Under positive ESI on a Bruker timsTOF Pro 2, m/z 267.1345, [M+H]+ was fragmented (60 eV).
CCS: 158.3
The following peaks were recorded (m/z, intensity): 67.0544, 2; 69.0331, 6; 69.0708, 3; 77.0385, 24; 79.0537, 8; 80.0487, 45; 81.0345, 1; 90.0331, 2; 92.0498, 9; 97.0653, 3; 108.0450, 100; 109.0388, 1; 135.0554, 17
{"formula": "C13H18N2O4", "smiles": "Cc1cnc(C(=O)NC2(CCO)CCOC2)c(O)c1", "name": "3-hydroxy-N-[3-(2-hydroxyethyl)oxolan-3-yl]-5-methylpyridine-2-carboxamide"}
